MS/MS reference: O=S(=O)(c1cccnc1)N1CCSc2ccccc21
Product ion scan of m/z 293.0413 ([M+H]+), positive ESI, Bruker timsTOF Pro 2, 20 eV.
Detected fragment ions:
mzs = [144.0120, 293.0419, 150.0377, 151.0455, 146.0077, 79.0419, 153.0402, 152.0336, 117.0576];
intensities = [100, 64, 50, 49, 5, 5, 3, 3, 3];
ion = ["C5H6NO2S+", "C13H13N2O2S2+", "C8H8NS+", "C8H9NS+", "", "C5H5N+", "", "", "C8H7N+"]
